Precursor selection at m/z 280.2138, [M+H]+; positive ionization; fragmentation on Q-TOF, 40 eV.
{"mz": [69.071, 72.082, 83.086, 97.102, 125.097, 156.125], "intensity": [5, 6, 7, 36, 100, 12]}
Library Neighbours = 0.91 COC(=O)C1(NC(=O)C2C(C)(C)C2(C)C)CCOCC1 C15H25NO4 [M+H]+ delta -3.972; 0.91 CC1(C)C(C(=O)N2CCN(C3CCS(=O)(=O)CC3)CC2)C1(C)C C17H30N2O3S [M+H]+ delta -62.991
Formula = C14H25N5O
Groups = amide
Smiles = CC(C)N(CCc1nn[nH]n1)C(=O)C1C(C)(C)C1(C)C
